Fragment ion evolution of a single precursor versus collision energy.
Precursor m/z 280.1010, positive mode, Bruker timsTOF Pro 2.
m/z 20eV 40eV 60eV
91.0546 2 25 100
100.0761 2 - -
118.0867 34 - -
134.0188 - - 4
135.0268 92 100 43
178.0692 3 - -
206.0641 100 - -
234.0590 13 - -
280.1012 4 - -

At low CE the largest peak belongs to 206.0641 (C11H12NOS+); by high CE, 91.0546 (C7H7+) is largest.
Adduct	[M+H]+
Formula	C14H17NO3S
Smiles	O=C(OCC)C(C)NC(=O)C1Cc2ccccc2S1
Name	ethyl 2-[(2,3-dihydro-1-benzothiophen-2-yl)formamido]propanoate
